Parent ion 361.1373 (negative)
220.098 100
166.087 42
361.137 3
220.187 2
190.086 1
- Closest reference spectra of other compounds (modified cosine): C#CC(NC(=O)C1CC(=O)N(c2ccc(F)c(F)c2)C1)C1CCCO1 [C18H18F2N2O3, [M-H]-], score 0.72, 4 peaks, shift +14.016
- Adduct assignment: [M-H]-
- Which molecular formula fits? C19H20F2N2O3
- Can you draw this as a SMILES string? Fc1ccc(N2CC(C(=O)NC(C#C)C3CCOCC3)CC2=O)cc1F
- Instrument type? Bruker timsTOF Pro 2
- Collision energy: 20 eV
- Collision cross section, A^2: 188.9
